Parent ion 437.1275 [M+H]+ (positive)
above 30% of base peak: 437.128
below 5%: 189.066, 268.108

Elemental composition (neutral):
C22H20N4O4S
Can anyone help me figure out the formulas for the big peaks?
268.108 C15H14N3O2+
Candidate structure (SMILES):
COc1ccc(-c2cc3nc4c(c(=O)n3[nH]2)CN(S(=O)(=O)c2ccccc2)CC4)cc1
Instrument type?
Orbitrap ID-X
Which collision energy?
NCE 20
